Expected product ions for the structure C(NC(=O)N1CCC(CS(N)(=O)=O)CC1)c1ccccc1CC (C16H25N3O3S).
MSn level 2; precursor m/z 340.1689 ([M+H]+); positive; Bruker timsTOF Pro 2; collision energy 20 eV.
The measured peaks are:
[98.097, 2 (C6H12N+) / 119.086, 28 (C9H11+) / 162.059, 2 (C6H12NO2S+) / 179.085, 100 / 205.065, 29 / 234.092, 2 / 297.164, 3 (C15H25N2O2S+) / 340.169, 41 (C16H26N3O3S+)]
Ion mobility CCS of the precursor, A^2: 180.2
